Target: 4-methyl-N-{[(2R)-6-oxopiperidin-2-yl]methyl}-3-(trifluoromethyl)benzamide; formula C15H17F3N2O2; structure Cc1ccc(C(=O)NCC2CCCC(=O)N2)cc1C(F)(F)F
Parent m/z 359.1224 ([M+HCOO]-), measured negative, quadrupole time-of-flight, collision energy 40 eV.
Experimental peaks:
93.037:3 94.029:11[C5H4NO-] 110.060:11[C6H8NO-] 125.073:7 153.068:7 159.041:73 159.050:16 202.044:6 202.047:11 202.051:6 313.119:100[C15H16F3N2O2-] 313.124:30
CCS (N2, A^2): 184.3
